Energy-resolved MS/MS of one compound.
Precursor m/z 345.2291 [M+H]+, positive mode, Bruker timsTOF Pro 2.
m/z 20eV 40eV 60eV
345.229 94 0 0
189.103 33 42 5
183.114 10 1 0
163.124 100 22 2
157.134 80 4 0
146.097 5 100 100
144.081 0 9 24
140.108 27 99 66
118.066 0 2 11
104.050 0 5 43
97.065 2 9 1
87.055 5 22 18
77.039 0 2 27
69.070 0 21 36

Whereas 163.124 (C10H15N2+) is the most intense fragment under gentle conditions, 146.097 (C10H12N+) prevails under harsh ones.
- Major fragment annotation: 189.103 C11H13N2O+; 183.114 C9H15N2O2+; 163.124 C10H15N2+; 157.134 C8H17N2O+; 146.097 C10H12N+; 144.081 C10H10N+; 140.108 C8H14NO+; 118.066 C8H8N+
- Predicted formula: C19H28N4O2
- SMILES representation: C1CCC(C(=O)NCCNC(=O)NC2CCN(c3ccccc3)C2)C1
